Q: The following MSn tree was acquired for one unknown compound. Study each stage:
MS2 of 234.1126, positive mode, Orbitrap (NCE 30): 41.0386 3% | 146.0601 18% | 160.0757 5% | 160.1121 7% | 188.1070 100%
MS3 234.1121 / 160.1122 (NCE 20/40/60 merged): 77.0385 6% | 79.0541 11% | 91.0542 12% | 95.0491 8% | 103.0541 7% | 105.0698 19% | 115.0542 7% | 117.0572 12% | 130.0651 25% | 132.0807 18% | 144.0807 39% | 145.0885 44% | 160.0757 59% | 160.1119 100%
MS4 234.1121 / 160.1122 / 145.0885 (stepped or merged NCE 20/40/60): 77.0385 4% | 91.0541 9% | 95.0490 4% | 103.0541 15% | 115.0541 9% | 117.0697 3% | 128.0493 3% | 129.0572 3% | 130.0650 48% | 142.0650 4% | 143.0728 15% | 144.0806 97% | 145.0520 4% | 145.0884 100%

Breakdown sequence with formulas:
C13H16NO3+, minus C2H2O3 gives C11H14N+, minus CH3 gives C10H11N+
adduct: [M+H]+
formula: C13H15NO3
smiles: Cc1ccc(N2CCC(C(=O)O)C2=O)cc1C
